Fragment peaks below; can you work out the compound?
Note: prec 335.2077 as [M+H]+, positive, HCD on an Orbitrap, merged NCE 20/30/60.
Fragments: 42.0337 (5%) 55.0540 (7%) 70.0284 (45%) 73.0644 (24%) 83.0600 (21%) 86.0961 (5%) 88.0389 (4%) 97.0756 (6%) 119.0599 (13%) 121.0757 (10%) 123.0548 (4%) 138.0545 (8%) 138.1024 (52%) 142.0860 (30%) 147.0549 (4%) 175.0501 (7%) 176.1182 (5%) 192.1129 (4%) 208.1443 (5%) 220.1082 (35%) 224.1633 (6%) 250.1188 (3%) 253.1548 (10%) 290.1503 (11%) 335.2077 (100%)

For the [M+H]+ case the neutral comes to 335.2077 - 1.0073 = 334.2004 Da.
5 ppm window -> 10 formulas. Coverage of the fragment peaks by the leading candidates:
C17H26N4O3 -0.2 ppm, 100%
C10H26N10OS -2.3 ppm, 85%
C12H27ClN8O +2.4 ppm, 68%
C11H27N8O2P +2.9 ppm, 72%
C10H23FN10O2 +4.4 ppm, 82%
Fragment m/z 138.0545 (C7H8NO2+) is derivable from C17H26N4O3 only; C10H26N10OS lacks the atoms for it.
Fragment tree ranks C17H26N4O3 first (-0.2 ppm, RDBE 7).
Breaking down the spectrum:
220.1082 C11H14N3O2+, loss of C6H13NO
142.0860 C7H12NO2+, loss of C10H15N3O
138.1024 C7H12N3+, loss of C10H15NO3
119.0599 C7H7N2+, loss of C10H20N2O3
83.0600 C4H7N2+, loss of C13H20N2O3
73.0644 C4H9O+, loss of C13H18N4O2
70.0284 C3H4NO+, loss of C14H23N3O2
Assigned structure CCN1C(=O)CC(C(=O)N2CCOC(C)(C)C2)C1c1nccn1C; molecular formula C17H26N4O3.
